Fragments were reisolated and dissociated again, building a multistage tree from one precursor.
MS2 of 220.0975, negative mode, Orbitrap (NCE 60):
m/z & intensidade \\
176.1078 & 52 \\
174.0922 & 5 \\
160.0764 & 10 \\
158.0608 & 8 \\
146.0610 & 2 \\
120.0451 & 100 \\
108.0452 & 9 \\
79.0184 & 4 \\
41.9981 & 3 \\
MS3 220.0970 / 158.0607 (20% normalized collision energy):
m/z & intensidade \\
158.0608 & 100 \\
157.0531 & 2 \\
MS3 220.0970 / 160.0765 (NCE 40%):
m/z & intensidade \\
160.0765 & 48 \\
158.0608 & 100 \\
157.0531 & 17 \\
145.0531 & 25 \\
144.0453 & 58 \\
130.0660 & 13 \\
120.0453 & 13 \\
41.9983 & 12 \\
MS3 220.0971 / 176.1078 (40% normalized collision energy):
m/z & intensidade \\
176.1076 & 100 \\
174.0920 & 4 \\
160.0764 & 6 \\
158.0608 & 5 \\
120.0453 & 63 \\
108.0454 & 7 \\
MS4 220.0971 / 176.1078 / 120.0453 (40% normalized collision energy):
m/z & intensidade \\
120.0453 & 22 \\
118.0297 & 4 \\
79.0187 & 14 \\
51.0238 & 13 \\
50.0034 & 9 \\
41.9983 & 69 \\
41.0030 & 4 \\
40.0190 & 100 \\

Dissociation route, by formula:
C12H14NO3-, minus C2H6O2 gives C10H8NO-
C12H14NO3-, minus C2H4O2 gives C10H10NO-
C12H14NO3-, minus CO2 gives C11H14NO-, minus C4H8 gives C7H6NO-
{"adduct": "[M-H]-", "formula": "C12H15NO3", "smiles": "CC1(C)CCc2[nH]c(=O)c(C(=O)O)cc2C1"}
